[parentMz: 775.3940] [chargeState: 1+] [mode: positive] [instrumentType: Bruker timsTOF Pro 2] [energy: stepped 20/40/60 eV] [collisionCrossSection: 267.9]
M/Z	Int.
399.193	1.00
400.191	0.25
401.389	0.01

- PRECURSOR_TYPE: [2M+Na]+
- If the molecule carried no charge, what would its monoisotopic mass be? 376.2012
- Best-fit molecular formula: C21H24N6O
